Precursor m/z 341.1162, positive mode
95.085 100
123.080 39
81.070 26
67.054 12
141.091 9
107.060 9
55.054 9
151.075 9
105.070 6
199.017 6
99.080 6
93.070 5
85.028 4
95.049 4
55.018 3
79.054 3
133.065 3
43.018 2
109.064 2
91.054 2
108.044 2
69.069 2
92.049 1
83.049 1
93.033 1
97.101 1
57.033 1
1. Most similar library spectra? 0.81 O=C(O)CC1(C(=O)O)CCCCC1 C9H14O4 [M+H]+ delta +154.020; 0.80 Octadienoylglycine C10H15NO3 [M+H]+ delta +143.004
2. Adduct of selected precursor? [M+H]+
3. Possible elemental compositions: C13H22FO7P (+0.6 ppm), C15H20N2O5S (-1.1 ppm), C15H18ClFN4O2 (-3.8 ppm), C16H21O6P (+4.0 ppm), C7H20Cl2F2N8O (-4.7 ppm); 40 CHNOPSFCl formulas within 5 ppm
4. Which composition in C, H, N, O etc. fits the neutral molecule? C15H20N2O5S
5. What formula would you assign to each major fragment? 151.075 C9H11O2+; 141.091 C8H13O2+; 123.080 C8H11O+; 105.070 C8H9+; 95.085 C7H11+; 81.070 C6H9+; 67.054 C5H7+; 55.054 C4H7+
6. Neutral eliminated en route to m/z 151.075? C6H10N2O3S
7. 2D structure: CC1(C)CC(CCC(=O)Nc2ccc(S(N)(=O)=O)cc2)C(=O)O1
8. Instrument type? Orbitrap ID-X
9. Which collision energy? 60% (normalized)
